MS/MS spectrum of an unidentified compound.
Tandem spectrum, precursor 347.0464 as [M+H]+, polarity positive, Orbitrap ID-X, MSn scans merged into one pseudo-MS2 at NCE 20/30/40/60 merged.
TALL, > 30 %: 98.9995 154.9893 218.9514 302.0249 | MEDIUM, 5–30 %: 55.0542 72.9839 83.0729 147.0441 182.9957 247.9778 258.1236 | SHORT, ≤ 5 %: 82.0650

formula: C13H15ClN2O5S
smiles: NC(=O)C1CCCN(S(=O)(=O)c2ccc(C(=O)O)cc2Cl)C1
